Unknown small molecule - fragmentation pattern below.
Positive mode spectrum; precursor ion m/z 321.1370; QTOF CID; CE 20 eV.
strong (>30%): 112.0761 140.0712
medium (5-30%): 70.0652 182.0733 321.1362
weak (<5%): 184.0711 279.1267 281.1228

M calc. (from [M+H]+): 321.1370 - 1.0073 = 320.1297 Da
The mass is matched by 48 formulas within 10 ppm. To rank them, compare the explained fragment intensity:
C9H18FN8O2P +7.1 ppm, 99%
C17H21ClN2O2 +1.8 ppm, 98%
C18H16N4O2 +7.5 ppm, 98%
C17H21ClN2O2 and C9H18FN8O2P tie on the fragments. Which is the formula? C17H21ClN2O2 (+1.8 ppm, RDBE 8).
Taking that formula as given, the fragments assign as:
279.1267 C15H20ClN2O+, loss of ketene (C2H2O)
182.0733 C10H13ClN+, loss of C7H9NO2
140.0712 C7H10NO2+, loss of C10H12ClN
112.0761 C6H10NO+, loss of C11H12ClNO
70.0652 C4H8N+, loss of C13H14ClNO2; pyrrolinium (proline/pyrrolidine immonium)
Formula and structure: C17H21ClN2O2; CC(=O)N1CCCC1C(=O)N1CC(Cc2ccccc2Cl)C1
